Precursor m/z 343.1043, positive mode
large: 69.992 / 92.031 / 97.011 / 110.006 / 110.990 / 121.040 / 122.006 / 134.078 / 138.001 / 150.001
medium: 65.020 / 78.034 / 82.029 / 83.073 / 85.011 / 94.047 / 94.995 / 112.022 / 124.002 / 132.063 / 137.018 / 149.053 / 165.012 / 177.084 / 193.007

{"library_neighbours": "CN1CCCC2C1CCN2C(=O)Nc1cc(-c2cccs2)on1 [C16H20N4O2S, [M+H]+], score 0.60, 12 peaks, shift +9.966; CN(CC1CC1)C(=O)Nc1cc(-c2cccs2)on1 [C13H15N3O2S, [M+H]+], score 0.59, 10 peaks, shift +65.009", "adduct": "[M+H]+", "formula": "C14H16F2N4O2S", "precursor_ion": "C14H17F2N4O2S+", "smiles": "O=C(Nc1cc(-c2cccs2)on1)NC1CCN(CC(F)F)C1", "instrument": "Bruker timsTOF Pro 2", "collision_energy": "60 eV", "ccs": "180.3"}
